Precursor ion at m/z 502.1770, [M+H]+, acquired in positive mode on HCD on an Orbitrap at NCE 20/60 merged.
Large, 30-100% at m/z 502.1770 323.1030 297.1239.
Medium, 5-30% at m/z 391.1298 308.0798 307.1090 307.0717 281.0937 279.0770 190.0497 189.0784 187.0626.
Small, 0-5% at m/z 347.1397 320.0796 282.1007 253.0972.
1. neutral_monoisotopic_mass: 501.1700
2. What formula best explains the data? C28H24FN3O5
3. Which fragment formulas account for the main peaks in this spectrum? 323.1030 C18H15N2O4+, 307.0717 C17H11N2O4+, 297.1239 C17H17N2O3+
4. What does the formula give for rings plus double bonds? 18
5. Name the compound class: Ethers
6. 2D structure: COc1cc2nccc(Oc3ccc(NC(=O)C4(C(=O)Nc5ccc(F)cc5)CC4)cc3)c2cc1OC
7. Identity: Cabozantinib
